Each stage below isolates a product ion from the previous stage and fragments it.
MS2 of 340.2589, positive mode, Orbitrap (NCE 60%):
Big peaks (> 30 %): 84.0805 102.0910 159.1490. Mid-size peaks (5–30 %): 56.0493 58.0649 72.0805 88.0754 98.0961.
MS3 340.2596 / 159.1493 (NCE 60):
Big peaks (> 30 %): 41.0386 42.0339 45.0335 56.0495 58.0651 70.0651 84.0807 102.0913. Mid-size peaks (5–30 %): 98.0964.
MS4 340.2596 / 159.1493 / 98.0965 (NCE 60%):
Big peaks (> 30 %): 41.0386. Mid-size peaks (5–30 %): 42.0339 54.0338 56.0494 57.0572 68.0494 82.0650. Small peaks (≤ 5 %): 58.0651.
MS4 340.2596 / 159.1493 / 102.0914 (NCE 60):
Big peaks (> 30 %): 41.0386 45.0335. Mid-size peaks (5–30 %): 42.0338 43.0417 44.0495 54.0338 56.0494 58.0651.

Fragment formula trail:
C18H34N3O3+, minus C10H15NO2 gives C8H19N2O+, minus C2H7NO gives C6H12N+
C18H34N3O3+, minus C10H15NO2 gives C8H19N2O+, minus C3H7N gives C5H12NO+
Question: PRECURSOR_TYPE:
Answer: [M+H]+
Question: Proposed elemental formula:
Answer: C18H33N3O3
Question: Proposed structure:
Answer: CC1CN(C(=O)NCC2CCOC3(CCC3)C2)CC(C)N1CCO
